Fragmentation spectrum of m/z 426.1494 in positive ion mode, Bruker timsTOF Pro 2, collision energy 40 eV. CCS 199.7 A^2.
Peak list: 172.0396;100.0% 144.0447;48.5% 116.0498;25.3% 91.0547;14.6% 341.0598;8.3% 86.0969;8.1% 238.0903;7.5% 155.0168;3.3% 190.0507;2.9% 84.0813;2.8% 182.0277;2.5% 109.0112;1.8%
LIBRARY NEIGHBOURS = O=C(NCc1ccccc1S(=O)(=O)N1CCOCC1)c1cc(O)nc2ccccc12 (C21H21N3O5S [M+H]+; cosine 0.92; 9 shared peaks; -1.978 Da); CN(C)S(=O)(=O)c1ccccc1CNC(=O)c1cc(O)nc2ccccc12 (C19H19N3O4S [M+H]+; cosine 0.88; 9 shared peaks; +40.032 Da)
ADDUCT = [M+H]+
NEUTRAL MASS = 425.1409
CANDIDATE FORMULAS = C23H19N7S (-0.3 ppm), C14H27F3NO8P (-1.2 ppm), C22H23N3O4S (+2.8 ppm); 189 CHNOPSFCl formulas within 10 ppm
FORMULA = C22H23N3O4S
FRAGMENTS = 341.0598 C17H13N2O4S+; 172.0396 C10H6NO2+; 144.0447 C9H6NO+; 116.0498 C8H6N+; 91.0547 C7H7+
SMILES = O=C(NCc1ccccc1S(=O)(=O)N1CCCCC1)c1cc(O)nc2ccccc12
